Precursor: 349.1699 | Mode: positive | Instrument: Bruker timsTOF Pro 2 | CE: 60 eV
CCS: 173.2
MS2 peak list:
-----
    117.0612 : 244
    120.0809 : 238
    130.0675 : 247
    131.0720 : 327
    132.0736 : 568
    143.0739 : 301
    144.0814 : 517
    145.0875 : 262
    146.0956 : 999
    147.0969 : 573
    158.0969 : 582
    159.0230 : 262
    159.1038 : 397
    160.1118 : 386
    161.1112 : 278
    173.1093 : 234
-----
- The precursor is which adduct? [M+H]+
- Elemental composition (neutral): C17H24N4O2S
- Structure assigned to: 3-{1-[(1,4-dimethyl-1H-pyrazol-5-yl)sulfonyl]pyrrolidin-2-yl}-N,N-dimethylaniline
- Predicted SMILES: Cc1cnn(C)c1S(=O)(=O)N1CCCC1c1cccc(N(C)C)c1
